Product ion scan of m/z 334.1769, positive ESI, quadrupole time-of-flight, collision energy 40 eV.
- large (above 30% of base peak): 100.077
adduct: [M+H]+
formula: C17H23N3O4
name: N-{4-[2-(morpholin-4-yl)acetamido]phenyl}oxolane-2-carboxamide
smiles: O=C(CN1CCOCC1)Nc1ccc(NC(=O)C2CCCO2)cc1
